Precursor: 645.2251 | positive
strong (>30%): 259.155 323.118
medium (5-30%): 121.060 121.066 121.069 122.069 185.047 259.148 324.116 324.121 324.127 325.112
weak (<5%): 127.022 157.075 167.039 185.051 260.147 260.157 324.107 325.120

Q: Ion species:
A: [2M+H]+
Q: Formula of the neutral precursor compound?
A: C14H18N4O3S
Q: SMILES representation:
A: COc1cccc(CS(=O)(=O)NC2CCCn3ncnc32)c1
Q: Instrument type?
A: Bruker timsTOF Pro 2
Q: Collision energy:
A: 40 eV
